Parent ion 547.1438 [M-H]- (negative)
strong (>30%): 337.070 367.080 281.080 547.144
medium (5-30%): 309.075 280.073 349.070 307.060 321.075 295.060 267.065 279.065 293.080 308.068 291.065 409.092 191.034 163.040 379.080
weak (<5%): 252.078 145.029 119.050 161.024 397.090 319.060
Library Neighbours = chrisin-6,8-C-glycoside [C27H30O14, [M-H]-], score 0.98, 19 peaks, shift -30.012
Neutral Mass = 548.1530
Candidate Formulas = C16H29Cl2F2N10O3P (+0.7 ppm), C21H29ClN4O11 (-1.9 ppm), C26H28O13 (-3.5 ppm), C27H25F4N2O4P (+4.1 ppm); 332 CHNOPSFCl formulas within 5 ppm
Formula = C26H28O13
Precursor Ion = C26H27O13-
Fragments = 367.080 C20H15O7-, 337.070 C19H13O6-, 309.075 C18H13O5-, 281.080 C17H13O4-, 280.073 C17H12O4-
Neutral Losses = C6H12O6 (a hexose) to 367.080
Np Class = Shikimates and Phenylpropanoids > Flavonoids
Name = Chrysin 6-C-glucoside 8-C-arabinoside
Smiles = c1(=O)cc(-c2ccccc2)oc2c(C3OCC(O)C(O)C3O)c(O)c(C3OC(CO)C(O)C(O)C3O)c(O)c12
Reported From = Scutellaria baicalensis
Instrument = Orbitrap ID-X
Collision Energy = NCE 20/45/60 merged
